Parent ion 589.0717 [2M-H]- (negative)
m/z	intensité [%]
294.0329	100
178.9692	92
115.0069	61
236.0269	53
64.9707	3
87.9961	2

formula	C9H14ClN3O4S
smiles	CC(C)N(CC(=O)O)S(=O)(=O)c1c(Cl)cnn1C
instrument	Bruker timsTOF Pro 2
collision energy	40 eV
ccs	220.3
